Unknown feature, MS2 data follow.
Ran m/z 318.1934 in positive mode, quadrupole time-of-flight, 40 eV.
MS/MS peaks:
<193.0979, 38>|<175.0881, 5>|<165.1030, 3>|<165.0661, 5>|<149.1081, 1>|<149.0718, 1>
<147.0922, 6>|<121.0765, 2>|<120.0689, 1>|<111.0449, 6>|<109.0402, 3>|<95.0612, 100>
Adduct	[M+H]+
Neutral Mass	317.1852
Precursor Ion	C16H24N5O2+
Fragments	193.0979 C10H13N2O2+; 175.0881 C10H11N2O+; 147.0922 C9H11N2+; 111.0449 C6H7O2+; 95.0612 C5H7N2+
Formula	C16H23N5O2
Rdbe	8
Groups	amide, imidazole, pyrazole
Smiles	CN(Cc1cnn(C)c1)C(=O)C1CCCOC1c1nccn1C
